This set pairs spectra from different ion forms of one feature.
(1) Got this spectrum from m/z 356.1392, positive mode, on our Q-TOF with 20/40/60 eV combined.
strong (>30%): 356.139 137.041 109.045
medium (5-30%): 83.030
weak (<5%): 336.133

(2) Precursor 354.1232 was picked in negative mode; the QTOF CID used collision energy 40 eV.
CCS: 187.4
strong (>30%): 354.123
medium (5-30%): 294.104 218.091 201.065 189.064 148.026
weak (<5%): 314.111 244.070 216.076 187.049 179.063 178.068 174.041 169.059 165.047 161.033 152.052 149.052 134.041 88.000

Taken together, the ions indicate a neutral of 355.1319 from 356.1392 as [M+H]+, 355.1305 from 354.1232 as [M-H]-.
{"formula": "C17H17F4N3O", "fragments": "from the [M-H]- precursor, 294.104 C17H13FN3O-; 218.091 C9H11F3N3-; 201.065 C9H8F3N2-; 189.064 C8H8F3N2-; 148.026 C5H3F3N2-", "smiles": "[nH]1c(C(F)(F)F)cnc1C1CCCN(C(=O)c2cc(F)ccc2C)C1"}
